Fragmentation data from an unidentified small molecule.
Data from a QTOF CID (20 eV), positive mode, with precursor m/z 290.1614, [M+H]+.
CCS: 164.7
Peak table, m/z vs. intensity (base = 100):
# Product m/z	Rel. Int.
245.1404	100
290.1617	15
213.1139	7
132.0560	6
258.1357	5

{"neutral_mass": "289.1539", "precursor_ion": "C14H20N5O2+", "fragments": "258.1357 C13H16N5O+, 245.1404 C13H17N4O+, 213.1139 C12H13N4+, 132.0560 C7H6N3+", "neutral_losses": "CH4O (methanol) to 258.1357, CH3NO (formamide (or NH3 + CO)) to 245.1404", "formula": "C14H19N5O2", "rdbe": "8", "groups": "amide; methoxy; tertiary amine; pyrrolidine; imidazole; pyrimidine", "smiles": "COCC1(C(N)=O)CCCN1Cc1cn2cccnc2n1"}
